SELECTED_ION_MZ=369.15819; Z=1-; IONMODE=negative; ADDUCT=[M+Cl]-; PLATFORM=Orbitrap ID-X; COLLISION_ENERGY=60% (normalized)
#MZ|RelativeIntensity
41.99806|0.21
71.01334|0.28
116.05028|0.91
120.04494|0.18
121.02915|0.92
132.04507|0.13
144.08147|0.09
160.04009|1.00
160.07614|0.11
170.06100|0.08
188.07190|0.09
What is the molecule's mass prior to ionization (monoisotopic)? 334.1893. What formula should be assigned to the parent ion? C18H26ClN2O4-. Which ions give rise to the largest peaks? 160.04009 C9H6NO2-, 120.04494 C7H6NO-, 116.05028 C8H6N-, 71.01334 C3H3O2-, 41.99806 CNO-. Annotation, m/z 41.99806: CNO-. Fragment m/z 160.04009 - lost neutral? C9H20ClNO2. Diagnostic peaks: 41.99806 = cyanate. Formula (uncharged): C18H26N2O4. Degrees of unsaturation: 7. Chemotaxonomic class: Organic acids and derivatives > Carboxylic acids and derivatives > Amino acids, peptides, and analogues. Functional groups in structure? carboxylic acid; amide; benzene ring. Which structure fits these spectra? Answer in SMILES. CCCN(CCC)C(=O)C(CCC(=O)O)NC(=O)c1ccccc1. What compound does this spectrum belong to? proglumide.
